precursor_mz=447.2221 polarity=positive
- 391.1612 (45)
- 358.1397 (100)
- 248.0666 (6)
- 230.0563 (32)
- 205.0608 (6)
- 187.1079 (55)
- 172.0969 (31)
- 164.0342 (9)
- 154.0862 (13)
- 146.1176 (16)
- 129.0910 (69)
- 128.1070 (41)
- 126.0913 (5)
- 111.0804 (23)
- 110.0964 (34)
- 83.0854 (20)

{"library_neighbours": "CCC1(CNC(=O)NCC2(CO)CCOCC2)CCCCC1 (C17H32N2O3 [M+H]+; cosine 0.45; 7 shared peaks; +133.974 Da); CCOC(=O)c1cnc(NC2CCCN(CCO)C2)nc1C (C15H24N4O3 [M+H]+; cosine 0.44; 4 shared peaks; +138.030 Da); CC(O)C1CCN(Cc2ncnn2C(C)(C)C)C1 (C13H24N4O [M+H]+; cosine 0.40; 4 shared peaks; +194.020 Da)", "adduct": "[M+H]+", "formula": "C22H30N4O6", "fragments": "391.1612 C18H23N4O6+, 358.1397 C18H20N3O5+, 187.1079 C8H15N2O3+, 129.0910 C7H13O2+, 128.1070 C7H14NO+", "neutral_losses": "C4H8 (butene) to 391.1612", "class": "Phenylcarbamic acid esters", "smiles": "c1c(C(=O)NCCCCCCC(=O)NO)noc1-c1ccc(NC(=O)OC(C)(C)C)cc1", "instrument": "Orbitrap ID-X", "collision_energy": "20% (normalized)"}
